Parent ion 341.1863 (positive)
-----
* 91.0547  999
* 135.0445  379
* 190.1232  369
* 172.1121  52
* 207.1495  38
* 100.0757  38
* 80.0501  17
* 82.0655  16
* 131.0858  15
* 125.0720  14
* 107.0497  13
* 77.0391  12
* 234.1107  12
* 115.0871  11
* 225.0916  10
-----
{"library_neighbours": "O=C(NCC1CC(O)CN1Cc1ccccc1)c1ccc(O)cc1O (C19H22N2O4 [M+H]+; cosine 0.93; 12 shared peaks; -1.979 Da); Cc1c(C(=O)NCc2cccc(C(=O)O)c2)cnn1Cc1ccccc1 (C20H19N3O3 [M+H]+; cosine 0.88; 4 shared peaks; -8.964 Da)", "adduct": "[M+H]+", "neutral_mass": "340.1787", "formula": "C20H24N2O3", "fragments": "207.1495 C12H19N2O+; 190.1232 C12H16NO+; 172.1121 C12H14N+; 135.0445 C8H7O2+; 91.0547 C7H7+", "rdbe": "10", "name": "N-[(1-benzyl-4-hydroxypyrrolidin-2-yl)methyl]-2-hydroxy-4-methylbenzamide", "smiles": "Cc1ccc(C(=O)NCC2CC(O)CN2Cc2ccccc2)c(O)c1", "instrument": "Bruker timsTOF Pro 2", "collision_energy": "40 eV", "ccs": "181.9"}
